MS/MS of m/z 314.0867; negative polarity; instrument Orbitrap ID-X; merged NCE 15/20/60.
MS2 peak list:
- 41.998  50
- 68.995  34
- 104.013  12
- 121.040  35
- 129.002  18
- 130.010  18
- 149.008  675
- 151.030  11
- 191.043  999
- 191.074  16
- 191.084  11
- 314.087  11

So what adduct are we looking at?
[M-H]-
Molecule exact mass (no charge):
315.0943
Identify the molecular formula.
C12H12F3N5O2
Assign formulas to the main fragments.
68.995 CF3-; 41.998 CNO-
Product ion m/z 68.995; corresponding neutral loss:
C11H11N5O2
Is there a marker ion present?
41.998 = cyanate
Which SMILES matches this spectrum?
CC(C(=O)Nc1cnn(C)c1)n1nc(C(F)(F)F)ccc1=O
